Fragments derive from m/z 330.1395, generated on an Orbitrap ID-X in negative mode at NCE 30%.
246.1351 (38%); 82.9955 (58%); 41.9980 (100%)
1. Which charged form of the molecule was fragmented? [M-H]-
2. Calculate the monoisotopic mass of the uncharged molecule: 331.1467
3. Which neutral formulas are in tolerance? C16H27ClNO2P (-0.1 ppm), C16H21N5OS (+0.3 ppm), C11H24F2N3O4P (-1.4 ppm), C11H25NO10 (-3.2 ppm), C11H21F4N5S (+4.2 ppm); 23 CHNOPSFCl formulas within 5 ppm
4. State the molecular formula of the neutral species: C16H21N5OS
5. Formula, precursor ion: C16H20N5OS-
6. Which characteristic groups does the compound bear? amide, pyrrolidine, thiophene, pyrimidine
7. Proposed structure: Cc1nc(NCCNC(=O)c2cccs2)cc(N2CCCC2)n1
